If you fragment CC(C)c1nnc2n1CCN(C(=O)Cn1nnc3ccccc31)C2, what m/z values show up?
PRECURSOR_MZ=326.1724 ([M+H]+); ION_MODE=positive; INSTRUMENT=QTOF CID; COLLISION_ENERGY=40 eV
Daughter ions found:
tall (>30%)	165.1140
medium (5-30%)	124.0871 125.0948 138.1028
short (<5%)	146.0605 167.1268 193.1093 227.1284
CCS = 171.2
